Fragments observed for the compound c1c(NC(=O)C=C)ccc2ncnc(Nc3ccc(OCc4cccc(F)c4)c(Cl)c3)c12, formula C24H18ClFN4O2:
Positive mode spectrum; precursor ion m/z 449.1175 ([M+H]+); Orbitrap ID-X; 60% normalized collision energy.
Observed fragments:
30-100%: 277.108 [C16H13N4O+] 305.103 [C17H13N4O2+] 313.049 [C15H10ClN4O2+]
5-30%: 199.074 222.090 311.069 [C16H12ClN4O+] 339.064 [C17H12ClN4O2+] 340.072 [C17H13ClN4O2+]
